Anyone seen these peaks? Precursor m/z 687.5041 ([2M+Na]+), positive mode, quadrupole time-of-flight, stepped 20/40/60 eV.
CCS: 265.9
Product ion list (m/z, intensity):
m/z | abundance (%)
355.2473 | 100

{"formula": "C19H32N4O", "precursor_ion": "C38H64N8NaO2+", "fragments": "355.2473 C19H32N4NaO+"}
